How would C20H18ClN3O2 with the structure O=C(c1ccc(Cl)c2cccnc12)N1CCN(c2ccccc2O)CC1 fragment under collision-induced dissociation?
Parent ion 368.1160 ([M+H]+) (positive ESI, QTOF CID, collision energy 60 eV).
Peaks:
99.023 = 2; 126.034 = 18; 127.042 = 19; 154.041 = 2; 162.011 = 100; 190.006 = 55
